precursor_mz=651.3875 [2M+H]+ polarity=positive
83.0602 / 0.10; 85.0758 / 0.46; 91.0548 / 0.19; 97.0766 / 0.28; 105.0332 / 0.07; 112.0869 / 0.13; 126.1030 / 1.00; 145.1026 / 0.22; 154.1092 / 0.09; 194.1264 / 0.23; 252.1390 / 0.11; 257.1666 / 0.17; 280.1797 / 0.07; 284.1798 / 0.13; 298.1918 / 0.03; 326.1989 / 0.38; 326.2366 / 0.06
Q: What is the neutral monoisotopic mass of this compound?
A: 325.1903
Q: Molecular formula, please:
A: C18H23N5O
Q: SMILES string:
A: NC1CN(C(=O)CC2CC(c3ccccc3)C2)CC1n1ccnn1
Q: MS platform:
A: Bruker timsTOF Pro 2
Q: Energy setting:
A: 60 eV
Q: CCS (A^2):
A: 246.0
